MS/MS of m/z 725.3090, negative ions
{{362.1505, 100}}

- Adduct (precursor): [2M-H]-
- Neutral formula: C21H21N3O3
- formula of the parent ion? C42H41N6O6-
- Major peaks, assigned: 362.1505 C21H20N3O3-
- Instrument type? Bruker timsTOF Pro 2
- Energy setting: 20 eV
- Collision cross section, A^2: 259.6
